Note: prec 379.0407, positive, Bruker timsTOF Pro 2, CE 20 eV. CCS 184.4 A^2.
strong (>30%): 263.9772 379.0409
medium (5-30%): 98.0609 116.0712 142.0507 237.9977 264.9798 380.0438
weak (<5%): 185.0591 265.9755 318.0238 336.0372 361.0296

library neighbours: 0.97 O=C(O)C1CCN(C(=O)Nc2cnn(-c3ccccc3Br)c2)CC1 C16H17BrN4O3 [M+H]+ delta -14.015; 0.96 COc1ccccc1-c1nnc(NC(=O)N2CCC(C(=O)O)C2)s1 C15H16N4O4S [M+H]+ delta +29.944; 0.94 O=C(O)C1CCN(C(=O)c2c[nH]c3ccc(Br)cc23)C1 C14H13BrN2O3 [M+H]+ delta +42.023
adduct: [M+H]+
formula: C15H15BrN4O3
precursor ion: C15H16BrN4O3+
fragments: 263.9772 C10H7BrN3O+, 142.0507 C6H8NO3+, 116.0712 C5H10NO2+
smiles: O=C(O)C1CCN(C(=O)Nc2cnn(-c3ccccc3Br)c2)C1
